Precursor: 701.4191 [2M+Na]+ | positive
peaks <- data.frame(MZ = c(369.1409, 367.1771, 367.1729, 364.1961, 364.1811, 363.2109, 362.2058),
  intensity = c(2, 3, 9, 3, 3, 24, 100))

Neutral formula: C17H29N3O4
Instrument: Bruker timsTOF Pro 2
Energy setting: 20 eV
Collision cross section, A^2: 272.3
